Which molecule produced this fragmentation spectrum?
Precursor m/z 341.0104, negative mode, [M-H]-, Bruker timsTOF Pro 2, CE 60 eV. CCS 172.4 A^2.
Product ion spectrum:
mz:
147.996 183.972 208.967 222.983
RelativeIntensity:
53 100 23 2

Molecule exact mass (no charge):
342.0174
Note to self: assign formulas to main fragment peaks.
208.967 C9H3Cl2N2-, 183.972 C8H4Cl2N-, 147.996 C8H3ClN-
What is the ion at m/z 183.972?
C8H4Cl2N-
Chemical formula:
C14H12Cl2N2O4
Functional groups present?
carboxylic acid; amide; benzene ring; indole; morpholine; aryl chloride
Canonical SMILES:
[nH]1c(C(=O)N2CCOC(C(=O)O)C2)c(Cl)c2cc(Cl)ccc12
Can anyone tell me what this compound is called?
4-(3,5-dichloro-1H-indole-2-carbonyl)morpholine-2-carboxylic acid
